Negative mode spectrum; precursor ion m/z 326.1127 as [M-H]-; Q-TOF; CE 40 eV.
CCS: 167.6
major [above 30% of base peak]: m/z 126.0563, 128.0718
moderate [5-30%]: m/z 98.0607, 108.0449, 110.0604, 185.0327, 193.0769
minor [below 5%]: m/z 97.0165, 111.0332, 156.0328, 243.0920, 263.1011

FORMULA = C15H16F3N3O2
SMILES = C(Nc1cc(C#N)ccc1C(F)(F)F)C1(C(N)=O)CCOCC1
